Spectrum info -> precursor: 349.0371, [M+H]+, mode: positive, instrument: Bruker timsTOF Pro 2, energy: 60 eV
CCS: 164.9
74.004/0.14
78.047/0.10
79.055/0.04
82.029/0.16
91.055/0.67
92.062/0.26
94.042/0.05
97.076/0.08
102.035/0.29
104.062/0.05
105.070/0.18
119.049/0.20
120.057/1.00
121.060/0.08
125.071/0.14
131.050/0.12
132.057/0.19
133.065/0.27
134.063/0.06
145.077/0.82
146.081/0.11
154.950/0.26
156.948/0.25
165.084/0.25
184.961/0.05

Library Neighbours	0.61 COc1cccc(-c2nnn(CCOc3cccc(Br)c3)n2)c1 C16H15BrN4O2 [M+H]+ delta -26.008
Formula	C13H15BrF2N2O2
Smiles	O=C(NCC(C)(F)F)N1CCOc2cc(Br)ccc2C1
